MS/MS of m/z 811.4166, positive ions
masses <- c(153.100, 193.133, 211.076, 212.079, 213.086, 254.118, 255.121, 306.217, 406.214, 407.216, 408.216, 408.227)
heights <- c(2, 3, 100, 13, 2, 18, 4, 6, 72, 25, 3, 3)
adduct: [2M+H]+
formula: C24H27N3O3
fragments: 406.214 C24H28N3O3+, 254.118 C16H16NO2+, 211.076 C14H11O2+
groups: amide; methoxy; benzene ring; morpholine; pyrazole
name: 4-{6-methoxy-[1,1'-biphenyl]-3-carbonyl}-3-(1,3,5-trimethyl-1H-pyrazol-4-yl)morpholine
smiles: COc1ccc(C(=O)N2CCOCC2c2c(C)nn(C)c2C)cc1-c1ccccc1
instrument: Bruker timsTOF Pro 2
collision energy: 60 eV
ccs: 285.4
